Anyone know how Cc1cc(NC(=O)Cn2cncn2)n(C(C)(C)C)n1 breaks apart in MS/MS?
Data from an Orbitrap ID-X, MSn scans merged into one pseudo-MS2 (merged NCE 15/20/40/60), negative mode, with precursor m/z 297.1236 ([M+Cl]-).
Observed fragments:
<mz>41.9984 55.0300 66.0349 68.0253 80.0254 82.0410 96.0567 108.0203 122.0360 205.0843 261.1470</mz>
<height>9 5 7 49 2 28 21 23 71 42 100</height>
<ion>"CNO-" "" "C4H4N-" "C2H2N3-" "C3H2N3-" "C3H4N3-" "C4H6N3-" "C4H2N3O-" "C5H4N3O-" "C8H9N6O-" "C12H17N6O-"</ion>
